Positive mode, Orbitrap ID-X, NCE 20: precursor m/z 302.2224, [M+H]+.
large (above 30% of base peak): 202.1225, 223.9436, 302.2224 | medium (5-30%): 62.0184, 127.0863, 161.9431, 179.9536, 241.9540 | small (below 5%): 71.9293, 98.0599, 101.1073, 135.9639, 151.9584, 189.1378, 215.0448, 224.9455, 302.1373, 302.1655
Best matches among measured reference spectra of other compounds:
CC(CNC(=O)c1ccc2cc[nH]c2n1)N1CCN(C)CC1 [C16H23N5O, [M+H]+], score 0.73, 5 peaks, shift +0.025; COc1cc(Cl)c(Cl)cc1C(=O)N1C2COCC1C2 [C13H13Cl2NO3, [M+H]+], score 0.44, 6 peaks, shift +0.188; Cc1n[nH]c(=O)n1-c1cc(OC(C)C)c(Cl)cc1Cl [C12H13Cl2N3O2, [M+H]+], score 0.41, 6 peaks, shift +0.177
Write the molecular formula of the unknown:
C18H27N3O
Best-matching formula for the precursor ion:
C18H28N3O+
Note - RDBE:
7
Detected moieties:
tertiary amine; urea; benzene ring; piperazine
Structure, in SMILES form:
CN1CCN(C(=O)N2CCCCC(c3ccccc3)C2)CC1
